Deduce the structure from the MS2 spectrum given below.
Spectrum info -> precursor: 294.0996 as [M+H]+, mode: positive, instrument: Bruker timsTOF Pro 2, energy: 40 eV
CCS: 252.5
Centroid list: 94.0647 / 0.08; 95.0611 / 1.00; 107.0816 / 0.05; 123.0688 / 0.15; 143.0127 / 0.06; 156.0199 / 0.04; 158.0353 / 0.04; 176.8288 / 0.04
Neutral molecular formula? C14H16ClN3O2. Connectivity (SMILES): COc1cc(NC(=O)CCc2cnn(C)c2)ccc1Cl.
